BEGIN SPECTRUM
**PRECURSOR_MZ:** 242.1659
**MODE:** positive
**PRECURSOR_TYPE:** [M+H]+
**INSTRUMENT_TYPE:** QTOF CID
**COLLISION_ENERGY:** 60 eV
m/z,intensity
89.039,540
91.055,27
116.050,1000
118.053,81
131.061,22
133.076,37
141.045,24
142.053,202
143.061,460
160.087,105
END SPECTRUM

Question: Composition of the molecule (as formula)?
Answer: C15H19N3
Question: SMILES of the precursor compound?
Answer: Cc1cccc2c(NC(C)(C)C3CC3)ncnc12
